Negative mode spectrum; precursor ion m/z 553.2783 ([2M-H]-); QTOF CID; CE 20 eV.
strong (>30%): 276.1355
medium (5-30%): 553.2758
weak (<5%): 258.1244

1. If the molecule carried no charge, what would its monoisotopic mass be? 277.1426
2. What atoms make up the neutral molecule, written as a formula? C14H19N3O3
3. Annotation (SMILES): Cc1n[nH]c(C(=O)NC2CC3CC(C(=O)O)CC32)c1C
